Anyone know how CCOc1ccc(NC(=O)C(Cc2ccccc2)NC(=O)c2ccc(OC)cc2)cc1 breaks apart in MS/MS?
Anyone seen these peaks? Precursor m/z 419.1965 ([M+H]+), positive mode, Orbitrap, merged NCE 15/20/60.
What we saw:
strong (>30%): 135.044 254.117 282.112
weak (<5%): 95.049 125.059
